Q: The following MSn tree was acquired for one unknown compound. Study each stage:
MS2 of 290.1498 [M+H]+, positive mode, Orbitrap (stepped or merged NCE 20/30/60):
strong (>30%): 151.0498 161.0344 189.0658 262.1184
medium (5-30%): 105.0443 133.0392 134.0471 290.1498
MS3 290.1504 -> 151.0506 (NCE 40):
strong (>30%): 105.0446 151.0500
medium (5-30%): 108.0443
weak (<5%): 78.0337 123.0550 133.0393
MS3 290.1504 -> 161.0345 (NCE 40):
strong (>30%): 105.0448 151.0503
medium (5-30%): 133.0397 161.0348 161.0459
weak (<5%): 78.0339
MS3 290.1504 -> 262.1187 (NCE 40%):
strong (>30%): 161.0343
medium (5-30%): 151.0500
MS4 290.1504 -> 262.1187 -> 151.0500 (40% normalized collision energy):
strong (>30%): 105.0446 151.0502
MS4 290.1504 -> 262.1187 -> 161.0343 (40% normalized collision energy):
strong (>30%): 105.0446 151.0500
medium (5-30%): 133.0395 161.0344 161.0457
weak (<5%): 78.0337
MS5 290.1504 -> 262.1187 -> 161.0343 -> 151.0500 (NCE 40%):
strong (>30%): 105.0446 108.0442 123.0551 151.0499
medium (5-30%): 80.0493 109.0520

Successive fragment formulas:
C15H20N3O3+ -(C7H15NO)-> C8H5N2O2+
C15H20N3O3+ -(C2H4)-> C13H16N3O3+ -(C5H11NO)-> C8H5N2O2+
Question: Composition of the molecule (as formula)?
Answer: C15H19N3O3
Question: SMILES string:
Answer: CCOc1nc2ccc(C(=O)NCC3CCCO3)cc2[nH]1
Question: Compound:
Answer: 2-ethoxy-N-[(oxolan-2-yl)methyl]-1H-1,3-benzodiazole-5-carboxamide
